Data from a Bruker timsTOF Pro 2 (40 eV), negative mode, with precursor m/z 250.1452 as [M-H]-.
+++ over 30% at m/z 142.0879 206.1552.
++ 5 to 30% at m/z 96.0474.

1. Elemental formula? C14H21NO3
2. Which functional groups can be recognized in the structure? carboxylic acid; amide; piperidine
3. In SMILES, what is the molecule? OC(=O)C1(C)CCCN(C(=O)C2CC=CCC2)C1
